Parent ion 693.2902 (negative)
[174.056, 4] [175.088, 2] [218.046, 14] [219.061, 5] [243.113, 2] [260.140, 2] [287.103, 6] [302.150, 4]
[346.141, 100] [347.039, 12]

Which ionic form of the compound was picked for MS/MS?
[2M-H]-
What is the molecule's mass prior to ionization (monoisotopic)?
347.1481
Suggest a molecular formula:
C17H21N3O5
Key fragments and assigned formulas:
346.141 C17H20N3O5-, 302.150 C16H20N3O3-, 287.103 C15H15N2O4-, 218.046 C11H8NO4-, 174.056 C10H8NO2-
Rings/DBs:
9
Molecular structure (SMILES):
CC(=O)NC(C)(C)C(=O)NC1CCc2cc(C(=O)O)ccc2NC1=O
MS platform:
Bruker timsTOF Pro 2
Energy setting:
20/40/60 eV combined
Collision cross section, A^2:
249.2
